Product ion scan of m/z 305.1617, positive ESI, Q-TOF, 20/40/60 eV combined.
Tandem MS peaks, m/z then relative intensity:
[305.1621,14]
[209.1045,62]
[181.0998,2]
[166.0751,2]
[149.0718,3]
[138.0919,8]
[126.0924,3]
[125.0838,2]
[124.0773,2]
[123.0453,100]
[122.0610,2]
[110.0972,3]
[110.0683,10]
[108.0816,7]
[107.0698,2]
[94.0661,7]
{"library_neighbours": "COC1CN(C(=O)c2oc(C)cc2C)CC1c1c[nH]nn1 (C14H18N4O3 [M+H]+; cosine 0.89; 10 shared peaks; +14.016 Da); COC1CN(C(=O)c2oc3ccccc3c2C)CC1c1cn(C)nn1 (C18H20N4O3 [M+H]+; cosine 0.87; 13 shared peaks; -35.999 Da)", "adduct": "[M+H]+", "neutral_mass": "304.1535", "formula": "C15H20N4O3", "fragments": "209.1045 C9H13N4O2+, 138.0919 C8H12NO+, 123.0453 C7H7O2+", "smiles": "COC1CN(C(=O)c2oc(C)cc2C)CC1c1cn(C)nn1"}
